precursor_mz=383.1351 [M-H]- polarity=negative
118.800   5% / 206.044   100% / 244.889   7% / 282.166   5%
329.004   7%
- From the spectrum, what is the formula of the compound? C20H21FN4OS
- Canonical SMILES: Cc1nc(Cc2ccc(F)cc2)sc1C(=O)N1CCCC(c2ccn[nH]2)C1
- Compound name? 1-{2-[(4-fluorophenyl)methyl]-4-methyl-1,3-thiazole-5-carbonyl}-3-(1H-pyrazol-5-yl)piperidine
- Instrument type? Bruker timsTOF Pro 2
- Which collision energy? 20/40/60 eV combined
- CCS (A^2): 214.0
